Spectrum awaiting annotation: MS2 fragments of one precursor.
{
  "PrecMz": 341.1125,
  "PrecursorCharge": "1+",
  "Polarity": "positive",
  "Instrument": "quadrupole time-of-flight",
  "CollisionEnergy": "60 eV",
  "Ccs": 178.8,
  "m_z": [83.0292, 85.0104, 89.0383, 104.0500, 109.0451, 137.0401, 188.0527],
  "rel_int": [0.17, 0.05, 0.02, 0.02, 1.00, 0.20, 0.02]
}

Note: [M+H]+ assumed; M = 341.1125 - 1.0073 = 340.1052 Da.
Of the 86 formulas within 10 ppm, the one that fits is C19H17FN2OS (+1.9 ppm, RDBE 12).
Main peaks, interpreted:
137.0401 C8H6FO+, loss of C11H12N2S
109.0451 C7H6F+, loss of C12H12N2OS; fluorobenzyl
Putative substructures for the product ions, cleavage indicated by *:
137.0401 *C(=O)c1cccc(F)c1C
109.0451 *c1cccc(F)c1C
Note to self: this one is Cc1c(F)cccc1C(=O)NCCc1csc(-c2ccccc2)n1, C19H17FN2OS.
